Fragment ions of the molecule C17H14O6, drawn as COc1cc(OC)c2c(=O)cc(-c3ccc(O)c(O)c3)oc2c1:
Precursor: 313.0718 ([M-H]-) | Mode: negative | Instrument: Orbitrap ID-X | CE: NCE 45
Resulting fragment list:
133.0288 : 100 | 165.0186 : 5 | 177.0548 : 3 "C10H9O3-" | 222.0316 : 2 "C14H6O3-" | 225.0550 : 2 "C14H9O3-"
227.0342 : 3 | 255.0291 : 17 "C14H7O5-" | 266.0213 : 4 "C15H6O5-" | 268.0369 : 7 "C15H8O5-" | 269.0447 : 26 "C15H9O5-"
270.0526 : 13 "C15H10O5-" | 281.0447 : 4 "C16H9O5-" | 283.0240 : 31 "C15H7O6-" | 297.0397 : 32 "C16H9O6-" | 298.0476 : 82 "C16H10O6-"
313.0711 : 21 "C17H13O6-"
